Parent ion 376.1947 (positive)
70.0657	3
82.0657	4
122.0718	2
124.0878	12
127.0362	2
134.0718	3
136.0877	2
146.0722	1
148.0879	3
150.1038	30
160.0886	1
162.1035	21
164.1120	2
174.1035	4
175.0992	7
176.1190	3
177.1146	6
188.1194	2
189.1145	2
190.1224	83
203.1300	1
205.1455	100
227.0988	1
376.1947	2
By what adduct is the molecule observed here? [M+H]+
What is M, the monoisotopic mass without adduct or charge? 375.1871
Possible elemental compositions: C19H23F2N5O (+1.0 ppm), C15H30N5O2PS (+4.4 ppm), C21H26FNO4 (+7.6 ppm), C16H27ClFN5O2 (+9.8 ppm); 58 CHNOPSFCl formulas within 10 ppm
Empirical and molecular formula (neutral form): C19H23F2N5O
Formula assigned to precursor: C19H24F2N5O+
What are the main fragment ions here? 82.0657 C5H8N+
Structural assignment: C1CC1c1cc(N2CCN(CC(=O)NCc3cc(F)cc(F)c3)CC2)[nH]n1
Instrument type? Bruker timsTOF Pro 2
Collision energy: 40 eV
CCS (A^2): 198.6
